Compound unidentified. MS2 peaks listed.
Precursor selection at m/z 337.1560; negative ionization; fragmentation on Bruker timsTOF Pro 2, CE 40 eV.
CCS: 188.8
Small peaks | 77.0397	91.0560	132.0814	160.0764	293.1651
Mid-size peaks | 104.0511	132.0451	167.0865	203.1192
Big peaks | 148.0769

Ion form [M-H]-; neutral M computed as 337.1560 + 1.0073 = 338.1633.
Of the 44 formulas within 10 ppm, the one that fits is C20H22N2O3 (+0.7 ppm, RDBE 11).
Identify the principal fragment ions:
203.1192 C12H15N2O-, loss of C8H6O2
160.0764 C10H10NO-, loss of C10H11NO2
148.0769 C9H10NO-, loss of C11H11NO2
132.0451 C8H6NO-, loss of C12H15NO2
104.0511 C7H6N-, loss of C13H15NO3
91.0560 C7H7-, loss of C13H14N2O3
77.0397 C6H5-, loss of C14H16N2O3
The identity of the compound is O=C(O)c1ccc(CNC(=O)C2CCCN2Cc2ccccc2)cc1, formula C20H22N2O3.
